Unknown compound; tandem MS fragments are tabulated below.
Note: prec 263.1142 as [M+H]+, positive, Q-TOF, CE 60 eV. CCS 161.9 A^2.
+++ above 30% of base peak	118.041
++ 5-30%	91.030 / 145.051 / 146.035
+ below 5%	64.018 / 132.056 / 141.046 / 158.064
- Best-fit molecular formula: C12H14N4O3
- Propose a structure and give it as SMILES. CCC(NC(=O)c1ccnc2[nH]cnc12)C(=O)OC
